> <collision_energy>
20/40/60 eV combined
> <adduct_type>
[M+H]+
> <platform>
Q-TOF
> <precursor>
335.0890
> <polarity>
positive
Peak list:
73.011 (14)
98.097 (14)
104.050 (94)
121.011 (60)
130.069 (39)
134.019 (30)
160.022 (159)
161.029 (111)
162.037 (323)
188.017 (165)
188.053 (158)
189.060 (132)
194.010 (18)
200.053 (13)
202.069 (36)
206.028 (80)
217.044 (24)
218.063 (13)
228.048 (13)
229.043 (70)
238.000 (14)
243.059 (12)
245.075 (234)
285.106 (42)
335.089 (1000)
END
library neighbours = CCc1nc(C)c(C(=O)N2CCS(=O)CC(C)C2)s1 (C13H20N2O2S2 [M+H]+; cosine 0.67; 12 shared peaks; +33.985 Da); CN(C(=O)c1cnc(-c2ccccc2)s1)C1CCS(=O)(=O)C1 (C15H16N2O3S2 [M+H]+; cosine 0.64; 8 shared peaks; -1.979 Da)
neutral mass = 334.0810
formula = C16H18N2O2S2
rdbe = 9
smiles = CC1CN(C(=O)c2cnc(-c3ccccc3)s2)CC(C)S1=O
